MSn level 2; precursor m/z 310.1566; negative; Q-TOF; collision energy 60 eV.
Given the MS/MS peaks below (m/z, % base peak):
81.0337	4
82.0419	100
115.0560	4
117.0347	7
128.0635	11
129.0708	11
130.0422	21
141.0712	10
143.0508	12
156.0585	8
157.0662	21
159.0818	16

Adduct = [M-H]-
Neutral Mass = 311.1634
Precursor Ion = C18H20N3O2-
Formula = C18H21N3O2
Rdbe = 10
Groups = amide; benzene ring; pyrazole
Smiles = CCCn1nccc1NC(=O)C1CC12CCOc1ccccc12
